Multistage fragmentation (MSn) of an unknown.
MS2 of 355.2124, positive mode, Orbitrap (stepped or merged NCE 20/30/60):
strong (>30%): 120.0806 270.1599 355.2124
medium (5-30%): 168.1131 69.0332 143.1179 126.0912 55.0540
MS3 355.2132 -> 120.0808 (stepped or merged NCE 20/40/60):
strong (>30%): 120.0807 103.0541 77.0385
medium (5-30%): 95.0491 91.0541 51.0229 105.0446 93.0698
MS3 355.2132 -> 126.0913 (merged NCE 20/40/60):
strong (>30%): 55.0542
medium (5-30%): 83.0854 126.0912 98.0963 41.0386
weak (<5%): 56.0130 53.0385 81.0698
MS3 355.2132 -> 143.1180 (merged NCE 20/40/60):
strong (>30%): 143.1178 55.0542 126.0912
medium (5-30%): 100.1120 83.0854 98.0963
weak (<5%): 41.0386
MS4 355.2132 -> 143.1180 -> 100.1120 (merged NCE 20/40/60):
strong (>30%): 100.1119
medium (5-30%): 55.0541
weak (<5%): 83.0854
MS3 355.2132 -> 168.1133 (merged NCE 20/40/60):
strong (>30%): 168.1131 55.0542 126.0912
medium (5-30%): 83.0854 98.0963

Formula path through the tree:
C20H27N4O2+ -(C12H17N3O2)-> C8H10N+
C20H27N4O2+ -(C12H13NO)-> C8H14N3O+
adduct: [M+H]+
formula: C20H26N4O2
smiles: O=C(NC(Cc1ccccc1)c1nnc(N2CCCCCC2)o1)C1CC1
